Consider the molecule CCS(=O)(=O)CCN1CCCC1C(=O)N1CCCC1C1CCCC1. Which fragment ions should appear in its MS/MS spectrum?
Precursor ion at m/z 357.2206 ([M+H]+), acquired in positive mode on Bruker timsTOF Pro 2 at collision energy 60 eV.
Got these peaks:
- STRONG [> 30 %]: 96.0814,97.0890,190.0905
- MEDIUM [5–30 %]: 82.0659
- WEAK [≤ 5 %]: 69.0578,121.0324,162.0588
Ion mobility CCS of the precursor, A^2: 185.6
